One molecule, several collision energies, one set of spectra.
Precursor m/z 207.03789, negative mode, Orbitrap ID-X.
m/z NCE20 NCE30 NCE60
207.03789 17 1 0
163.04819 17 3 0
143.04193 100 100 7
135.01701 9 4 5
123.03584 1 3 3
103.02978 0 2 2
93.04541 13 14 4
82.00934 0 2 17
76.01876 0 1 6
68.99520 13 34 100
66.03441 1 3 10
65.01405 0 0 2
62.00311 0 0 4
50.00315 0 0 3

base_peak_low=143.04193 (C6H5F2N2-); base_peak_high=68.99520 (CF3-)
ADDUCT: [M-H]-
FRAGMENTS: 163.04819 C6H6F3N2-, 143.04193 C6H5F2N2-, 93.04541 C5H5N2-, 68.99520 CF3-
FORMULA: C7H7F3N2O2
SMILES: CC(C(=O)O)n1ccc(C(F)(F)F)n1
